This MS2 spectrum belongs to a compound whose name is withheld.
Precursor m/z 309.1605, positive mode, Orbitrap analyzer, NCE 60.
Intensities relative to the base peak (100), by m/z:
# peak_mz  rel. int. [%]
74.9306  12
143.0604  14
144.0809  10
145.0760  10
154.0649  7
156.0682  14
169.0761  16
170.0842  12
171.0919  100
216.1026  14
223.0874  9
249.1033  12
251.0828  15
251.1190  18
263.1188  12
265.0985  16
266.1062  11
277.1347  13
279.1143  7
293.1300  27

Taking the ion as [M+H]+, the neutral mass is 309.1605 - 1.0073 = 308.1532 Da.
5 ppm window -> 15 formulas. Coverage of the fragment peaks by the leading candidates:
C12H20N8S +0.2 ppm, 78%
C16H21FN2O3 -1.3 ppm, 71%
C10H22FN6O2P +2.1 ppm, 87%
C19H20N2O2 +2.4 ppm, 97%
C9H18F2N8O2 +3.7 ppm, 90%
Final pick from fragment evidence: C19H20N2O2, at +2.4 ppm, RDBE 11.
So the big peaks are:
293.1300 C18H17N2O2+, loss of CH4
265.0985 C16H13N2O2+, loss of C3H8
251.1190 C16H15N2O+, loss of C3H6O
171.0919 C11H11N2+, loss of C8H10O2
169.0761 C11H9N2+, loss of C8H12O2
Parts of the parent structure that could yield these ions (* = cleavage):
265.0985 *N=C(C(*)=Cc1ccc(OC)cc1OC)c1cccnc1
171.0919 *C=C1CCCN=C1c1cccnc1
169.0761 *C=C1CCCN=C1c1cccnc1
Compound: Gts-21. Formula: C19H20N2O2. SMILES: COc1ccc(C=C2CCCN=C2c2cccnc2)c(OC)c1.
Likely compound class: Benzene and substituted derivatives / Methoxybenzenes
